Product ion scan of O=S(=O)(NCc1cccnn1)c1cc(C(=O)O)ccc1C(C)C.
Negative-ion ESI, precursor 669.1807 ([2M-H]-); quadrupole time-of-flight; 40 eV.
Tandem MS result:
334.087 (100) [C15H16N3O4S-]
262.092 (32)
172.019 (6) [C5H6N3O2S-]
227.047 (4)
260.076 (3)
